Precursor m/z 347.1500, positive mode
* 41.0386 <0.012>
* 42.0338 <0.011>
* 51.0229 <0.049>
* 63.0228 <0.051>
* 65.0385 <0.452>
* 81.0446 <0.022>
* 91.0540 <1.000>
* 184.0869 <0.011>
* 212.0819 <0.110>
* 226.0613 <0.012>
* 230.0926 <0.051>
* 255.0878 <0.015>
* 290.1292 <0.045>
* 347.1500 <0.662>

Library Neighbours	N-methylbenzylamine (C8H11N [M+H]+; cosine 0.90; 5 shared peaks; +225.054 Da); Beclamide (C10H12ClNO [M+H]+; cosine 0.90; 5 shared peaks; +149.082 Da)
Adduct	[M+H]+
Formula	C20H18N4O2
Fragments	91.0540 C7H7+
Rdbe	14
Smiles	Cn1c(=O)c2c(nc(-c3ccccc3)n2C)n(Cc2ccccc2)c1=O
Instrument	Orbitrap ID-X, MSn scans merged into one pseudo-MS2
Collision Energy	NCE 20/40/45/60 merged
